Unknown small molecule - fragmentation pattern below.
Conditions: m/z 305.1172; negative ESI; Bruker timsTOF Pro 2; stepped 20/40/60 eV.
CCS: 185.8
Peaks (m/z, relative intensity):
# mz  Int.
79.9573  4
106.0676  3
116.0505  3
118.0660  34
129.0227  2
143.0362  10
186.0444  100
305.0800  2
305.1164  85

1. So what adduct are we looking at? [M-H]-
2. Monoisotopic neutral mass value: 306.1247
3. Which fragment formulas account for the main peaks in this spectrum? 186.0444 C7H9ClN3O-; 118.0660 C8H8N-; 116.0505 C8H6N-; 106.0676 C7H8N-
4. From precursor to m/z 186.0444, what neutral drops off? C8H9N
5. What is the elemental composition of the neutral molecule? C15H19ClN4O
6. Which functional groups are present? amide; pyrrolidine; pyrazole; aryl chloride
7. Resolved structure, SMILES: Cc1nn(CC(=O)N2CCCC2c2ccc[nH]2)c(C)c1Cl
